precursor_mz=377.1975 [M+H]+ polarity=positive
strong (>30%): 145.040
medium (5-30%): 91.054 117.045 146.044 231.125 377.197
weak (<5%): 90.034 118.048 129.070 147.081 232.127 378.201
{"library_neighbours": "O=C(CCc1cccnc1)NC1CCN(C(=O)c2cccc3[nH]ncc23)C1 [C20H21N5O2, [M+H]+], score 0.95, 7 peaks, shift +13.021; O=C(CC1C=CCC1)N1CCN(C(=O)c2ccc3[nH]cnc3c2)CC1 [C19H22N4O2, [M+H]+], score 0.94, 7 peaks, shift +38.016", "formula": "C22H24N4O2", "precursor_ion": "C22H25N4O2+", "diagnostic_ions": "91.054 = benzyl/tropylium", "groups": "amide; benzene ring; piperazine; imidazole", "smiles": "C1CN(C(=O)CCCc2ccccc2)CCN1C(=O)c1ccc2[nH]cnc2c1", "instrument": "Bruker timsTOF Pro 2", "collision_energy": "stepped 20/40/60 eV", "ccs": "187.2"}
